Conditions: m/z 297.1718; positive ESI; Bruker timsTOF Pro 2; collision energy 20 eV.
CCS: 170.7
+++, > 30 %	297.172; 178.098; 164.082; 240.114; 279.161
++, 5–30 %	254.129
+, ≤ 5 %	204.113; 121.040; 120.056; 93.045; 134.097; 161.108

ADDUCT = [M+H]+
FORMULA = C17H20N4O
NAME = 2-(2-methyl-4-phenylpiperazine-1-carbonyl)pyridin-4-amine
SMILES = CC1CN(c2ccccc2)CCN1C(=O)c1cc(N)ccn1
